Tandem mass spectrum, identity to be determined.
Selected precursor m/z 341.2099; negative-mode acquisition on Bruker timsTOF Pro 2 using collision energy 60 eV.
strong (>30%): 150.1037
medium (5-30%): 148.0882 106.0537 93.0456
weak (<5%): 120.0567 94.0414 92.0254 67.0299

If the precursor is [M-H]-, then M = 341.2099 + 1.0073 = 342.2172 Da.
Taking C18H26N6O from the 26 candidates at 10 ppm (+1.1 ppm error, RDBE 9).
Observed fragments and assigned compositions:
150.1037 C8H12N3-, loss of C10H13N3O
148.0882 C8H10N3-, loss of C10H15N3O
120.0567 C6H6N3-, loss of C12H19N3O
106.0537 C6H6N2-, loss of C12H19N4O
93.0456 C5H5N2-, loss of C13H20N4O
92.0254 C4H2N3-, loss of C14H23N3O
67.0299 C3H3N2-, loss of C15H22N4O
Output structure [nH]1ccnc1C1CCCCN1C(=O)NCc1ccn(C2CCCC2)n1, formula C18H26N6O.
